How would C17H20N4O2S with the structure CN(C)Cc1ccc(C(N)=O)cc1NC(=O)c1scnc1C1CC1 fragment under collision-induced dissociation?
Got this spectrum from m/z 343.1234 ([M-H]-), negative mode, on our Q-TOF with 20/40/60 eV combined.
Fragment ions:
Intense, 30-100%: [97.0122 / 218.0938 [C11H12N3O2-] / 343.1248 [C17H19N4O2S-]]
Moderate, 5-30%: [96.0043 [C5H4S-] / 124.0216 [C6H6NS-]]
